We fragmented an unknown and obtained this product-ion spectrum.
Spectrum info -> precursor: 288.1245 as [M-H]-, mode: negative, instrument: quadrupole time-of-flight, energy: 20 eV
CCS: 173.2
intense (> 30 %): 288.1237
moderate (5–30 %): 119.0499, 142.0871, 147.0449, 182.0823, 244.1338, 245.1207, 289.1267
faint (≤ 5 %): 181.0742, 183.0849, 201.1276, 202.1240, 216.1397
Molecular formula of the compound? C16H19NO4. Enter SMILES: c1cccc2c1CC(C(=O)NC1(C(=O)O)CCCCC1)O2.
